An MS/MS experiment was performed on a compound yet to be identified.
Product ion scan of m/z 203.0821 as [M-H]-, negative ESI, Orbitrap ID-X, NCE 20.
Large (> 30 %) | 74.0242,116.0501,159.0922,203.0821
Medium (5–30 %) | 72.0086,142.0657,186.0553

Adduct [M-H]- -> M = 203.0821 + 1.0073 = 204.0894 Da
At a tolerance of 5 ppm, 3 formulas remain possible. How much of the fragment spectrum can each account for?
C6H13ClN6 +1.7 ppm, 0%
C11H12N2O2 -2.5 ppm, 100%
C6H12F4N2O +3.9 ppm, 0%
Alternative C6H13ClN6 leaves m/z 116.0501 unexplained; C11H12N2O2 annotates it as C8H6N-.
Fragments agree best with C11H12N2O2, which has 7 rings plus double bonds and a -2.5 ppm error.
Interpretation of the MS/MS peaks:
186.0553 C11H8NO2-, loss of ammonia (H3N)
159.0922 C10H11N2-, loss of carbon dioxide (CO2)
142.0657 C10H8N-, loss of CH3NO2
116.0501 C8H6N-, loss of C3H5NO2
74.0242 C2H4NO2-, loss of C9H7N; glycinate
72.0086 C2H2NO2-, loss of C9H9N
Superclass/class: Organoheterocyclic compounds > Indoles and derivatives > Indolyl carboxylic acids and derivatives
What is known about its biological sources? Atractylodes lancea, Solanum lycopersicum, Caenorhabditis elegans, Pisum sativum and others
Thus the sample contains L-tryptophan (C11H12N2O2), drawn as NC(Cc1c[nH]c2ccccc12)C(=O)O.
